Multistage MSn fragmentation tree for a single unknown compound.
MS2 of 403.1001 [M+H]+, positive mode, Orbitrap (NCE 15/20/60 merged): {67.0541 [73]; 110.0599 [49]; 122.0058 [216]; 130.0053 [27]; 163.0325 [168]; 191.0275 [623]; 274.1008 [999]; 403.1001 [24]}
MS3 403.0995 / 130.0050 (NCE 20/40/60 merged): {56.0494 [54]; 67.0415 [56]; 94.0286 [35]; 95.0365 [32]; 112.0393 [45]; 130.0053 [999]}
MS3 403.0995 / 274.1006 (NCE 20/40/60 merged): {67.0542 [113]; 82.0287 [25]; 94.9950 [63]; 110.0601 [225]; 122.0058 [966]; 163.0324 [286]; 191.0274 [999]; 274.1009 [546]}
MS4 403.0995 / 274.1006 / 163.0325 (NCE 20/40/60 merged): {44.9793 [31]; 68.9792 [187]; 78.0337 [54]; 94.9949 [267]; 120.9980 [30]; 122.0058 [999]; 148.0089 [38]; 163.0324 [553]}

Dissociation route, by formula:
C19H20ClN4O2S+, minus C14H15N3OS gives C5H5ClNO+
C19H20ClN4O2S+, minus C5H4ClNO gives C14H16N3OS+, minus C6H9NO gives C8H7N2S+
Which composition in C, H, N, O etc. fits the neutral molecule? C19H19ClN4O2S. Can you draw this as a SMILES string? C1CC(Oc2ccncc2Cl)CN(C(=O)c2cc(-c3cccs3)nn2C)C1.
